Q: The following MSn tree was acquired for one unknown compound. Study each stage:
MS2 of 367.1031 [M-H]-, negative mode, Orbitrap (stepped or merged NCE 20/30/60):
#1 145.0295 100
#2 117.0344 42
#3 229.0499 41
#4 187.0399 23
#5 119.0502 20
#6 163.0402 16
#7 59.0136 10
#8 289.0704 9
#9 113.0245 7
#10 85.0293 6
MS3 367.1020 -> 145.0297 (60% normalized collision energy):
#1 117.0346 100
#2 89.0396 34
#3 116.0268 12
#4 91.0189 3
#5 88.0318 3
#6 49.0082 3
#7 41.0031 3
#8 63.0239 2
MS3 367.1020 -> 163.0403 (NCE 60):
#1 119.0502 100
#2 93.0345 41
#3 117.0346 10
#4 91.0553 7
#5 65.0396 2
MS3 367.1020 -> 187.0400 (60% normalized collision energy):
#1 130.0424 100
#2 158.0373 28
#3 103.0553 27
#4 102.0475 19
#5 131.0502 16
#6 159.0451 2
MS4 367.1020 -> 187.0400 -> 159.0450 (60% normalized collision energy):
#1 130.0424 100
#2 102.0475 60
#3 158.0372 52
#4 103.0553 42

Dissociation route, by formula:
C17H19O9- -(C8H14O7)-> C9H5O2-
C17H19O9- -(C8H12O6)-> C9H7O3-
C17H19O9- -(C6H12O6)-> C11H7O3- -(CO)-> C10H7O2-
- Empirical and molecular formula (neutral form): C17H20O9
- Which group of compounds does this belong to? Phenylpropanoids and polyketides > Cinnamic acids and derivatives > Hydroxycinnamic acids and derivatives
- Tentative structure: CC(=O)OC1C(O)C(CO)OC(O)C1OC(=O)C=Cc1ccc(O)cc1
